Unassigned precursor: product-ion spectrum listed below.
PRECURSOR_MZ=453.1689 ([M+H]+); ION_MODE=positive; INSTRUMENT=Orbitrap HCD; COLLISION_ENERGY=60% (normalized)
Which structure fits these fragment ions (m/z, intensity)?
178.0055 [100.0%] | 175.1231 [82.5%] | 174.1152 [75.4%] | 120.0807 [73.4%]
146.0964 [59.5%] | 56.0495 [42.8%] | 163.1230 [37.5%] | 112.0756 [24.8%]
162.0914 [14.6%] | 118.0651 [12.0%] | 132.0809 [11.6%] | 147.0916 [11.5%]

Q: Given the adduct [M+H]+, what is the neutral mass? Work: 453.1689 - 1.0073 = 452.1616 Da.
Formula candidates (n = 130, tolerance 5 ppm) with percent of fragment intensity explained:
C24H25ClN4O3 +0.2 ppm, 100%
C17H24F4N6O2S -0.3 ppm, 100%
C23H25N4O4P +0.6 ppm, 100%
C19H22F2N6O5 -0.8 ppm, 100%
C16H25N10O2PS -0.9 ppm, 100%
C24H25ClN4O3 and C23H25N4O4P tie on the fragments. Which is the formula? C24H25ClN4O3 (+0.2 ppm, RDBE 14).
Consistent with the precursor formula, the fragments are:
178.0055 C9H5ClNO+, loss of C15H21N3O2
175.1231 C11H15N2+, loss of C13H11ClN2O3
174.1152 C11H14N2+, loss of C13H12ClN2O3
163.1230 C10H15N2+, loss of C14H11ClN2O3
146.0964 C10H12N+, loss of C14H14ClN3O3
120.0807 C8H10N+, loss of C16H16ClN3O3
56.0495 C3H6N+, loss of C21H20ClN3O3
Fragment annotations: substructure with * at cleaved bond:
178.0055 *c1onc(-c2ccccc2Cl)c1*
175.1231 *Cc1ccccc1N1CCN(*)CC1
174.1152 *Cc1ccccc1N1CCN(*)CC1
163.1230 *c1ccccc1N1CCN(*)CC1
Spectrum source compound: CC(=O)N1CCN(c2ccccc2CNC(=O)c2c(-c3ccccc3Cl)noc2C)CC1, C24H25ClN4O3.
